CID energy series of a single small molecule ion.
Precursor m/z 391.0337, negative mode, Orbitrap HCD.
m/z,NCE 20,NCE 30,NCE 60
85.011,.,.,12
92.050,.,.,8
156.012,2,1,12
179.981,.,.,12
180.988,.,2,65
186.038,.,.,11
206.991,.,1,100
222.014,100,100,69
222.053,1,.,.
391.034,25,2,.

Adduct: [M-H]-
Formula: C18H17ClN2O2S2
Smiles: Cc1nc(-c2ccc(Cl)cc2)sc1CCNS(=O)(=O)c1ccccc1
